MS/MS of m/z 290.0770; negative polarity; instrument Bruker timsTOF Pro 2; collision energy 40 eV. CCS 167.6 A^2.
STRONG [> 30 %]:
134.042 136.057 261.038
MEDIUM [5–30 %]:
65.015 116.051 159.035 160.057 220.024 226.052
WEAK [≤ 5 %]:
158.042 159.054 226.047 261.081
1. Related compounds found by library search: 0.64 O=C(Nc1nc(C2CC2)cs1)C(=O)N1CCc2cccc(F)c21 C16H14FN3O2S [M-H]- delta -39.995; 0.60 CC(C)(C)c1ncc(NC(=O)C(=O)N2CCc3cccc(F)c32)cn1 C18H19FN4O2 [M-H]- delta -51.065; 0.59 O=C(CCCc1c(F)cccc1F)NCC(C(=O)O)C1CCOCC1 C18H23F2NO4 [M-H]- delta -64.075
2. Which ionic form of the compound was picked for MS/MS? [M-H]-
3. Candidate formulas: C14H14FN3OS (+0.4 ppm), C11H12F3N3O3 (+4.1 ppm), C16H15ClFNO (+5.7 ppm), C15H15FNO2P (+6.3 ppm); 39 CHNOPSFCl formulas within 10 ppm
4. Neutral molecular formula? C14H14FN3OS
5. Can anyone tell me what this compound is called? N-ethyl-4-(4-fluoro-2,3-dihydro-1H-indole-1-carbonyl)-1,3-thiazol-2-amine
6. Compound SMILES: CCNc1nc(C(=O)N2CCc3c(F)cccc32)cs1
